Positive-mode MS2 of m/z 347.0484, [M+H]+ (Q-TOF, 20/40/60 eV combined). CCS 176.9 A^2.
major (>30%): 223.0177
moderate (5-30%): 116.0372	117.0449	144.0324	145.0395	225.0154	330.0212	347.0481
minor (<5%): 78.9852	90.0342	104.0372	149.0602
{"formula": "C11H14N4O5S2", "smiles": "CS(=O)(=O)c1nc(C(=O)NCCS(N)(=O)=O)c2ccccn12", "name": "3-methanesulfonyl-N-(2-sulfamoylethyl)imidazo[1,5-a]pyridine-1-carboxamide"}
